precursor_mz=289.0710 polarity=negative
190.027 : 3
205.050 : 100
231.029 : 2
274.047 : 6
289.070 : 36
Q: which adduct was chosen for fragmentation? [M-H]-. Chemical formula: C15H14O6. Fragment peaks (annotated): 274.047 C14H10O6-, 205.050 C11H9O4-, 190.027 C10H6O4-. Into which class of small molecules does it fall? Organoheterocyclic compounds > Naphthopyrans > Naphthopyranones. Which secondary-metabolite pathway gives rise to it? Polyketides > Naphthalenes. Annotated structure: COc1cc(O)cc2cc3c(c(O)c12)C(=O)CC(C)(O)O3. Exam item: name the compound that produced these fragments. O8-Demethylfonsecin B. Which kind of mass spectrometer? Orbitrap ID-X. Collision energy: NCE 20.
